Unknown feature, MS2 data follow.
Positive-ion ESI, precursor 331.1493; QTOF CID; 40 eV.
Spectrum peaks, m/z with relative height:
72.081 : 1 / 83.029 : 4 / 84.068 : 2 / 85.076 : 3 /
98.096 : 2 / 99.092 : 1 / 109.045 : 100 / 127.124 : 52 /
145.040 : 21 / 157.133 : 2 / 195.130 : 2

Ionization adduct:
[M+H]+
Neutral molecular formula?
C15H23FN2O3S
Proposed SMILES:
CCC(CO)N1CCN(S(=O)(=O)Cc2cccc(F)c2)CC1
